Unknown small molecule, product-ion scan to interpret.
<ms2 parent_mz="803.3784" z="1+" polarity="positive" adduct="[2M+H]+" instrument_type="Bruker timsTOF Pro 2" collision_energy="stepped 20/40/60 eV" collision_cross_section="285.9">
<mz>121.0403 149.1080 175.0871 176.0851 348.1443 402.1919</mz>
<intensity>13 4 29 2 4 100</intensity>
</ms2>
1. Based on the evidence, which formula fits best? C23H23N5O2
2. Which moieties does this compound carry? amide, benzene ring, pyridine
3. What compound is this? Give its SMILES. O=C(NCc1cccc(NC(=O)c2ccncc2)c1)c1ccc(NCC2CC2)nc1
4. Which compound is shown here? 6-[(cyclopropylmethyl)amino]-N-{[3-(pyridine-4-amido)phenyl]methyl}pyridine-3-carboxamide
